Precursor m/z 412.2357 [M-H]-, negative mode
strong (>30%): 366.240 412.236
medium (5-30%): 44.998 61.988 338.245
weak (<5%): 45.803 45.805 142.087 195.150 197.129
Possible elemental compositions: C22H31N5O3 (+0.7 ppm), C16H32N9O2P (+3.2 ppm), C18H39NO7S (-4.2 ppm), C12H29F6N9 (-4.9 ppm); 29 CHNOPSFCl formulas within 5 ppm
Formula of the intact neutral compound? C22H31N5O3
Hydrogen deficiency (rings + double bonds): 10
Substructures: amide; tertiary amine; benzene ring; piperidine; pyrrolidine; pyrimidine
SMILES: C1CN(C2CCN(C)CC2)CC1N(C)C(=O)c1ccc2c(=O)n(CC)c(=O)[nH]c2c1
Which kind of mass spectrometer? Orbitrap ID-X
Energy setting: 20% (normalized)
